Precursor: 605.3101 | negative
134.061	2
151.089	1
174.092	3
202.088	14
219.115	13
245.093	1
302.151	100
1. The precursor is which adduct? [2M-H]-
2. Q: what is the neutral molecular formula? C16H21N3O3
3. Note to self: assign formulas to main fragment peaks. 302.151 C16H20N3O3-; 219.115 C12H15N2O2-; 202.088 C12H12NO2-
4. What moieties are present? lactam; urea; benzene ring
5. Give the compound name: 1-[1-(2-ethyl-3-oxo-3,4-dihydro-2H-1,4-benzoxazin-7-yl)ethyl]-3-(prop-2-en-1-yl)urea
6. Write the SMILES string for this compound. C=CCNC(=O)NC(C)c1ccc2c(c1)OC(CC)C(=O)N2
7. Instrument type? Bruker timsTOF Pro 2
8. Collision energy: stepped 20/40/60 eV
9. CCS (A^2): 250.2
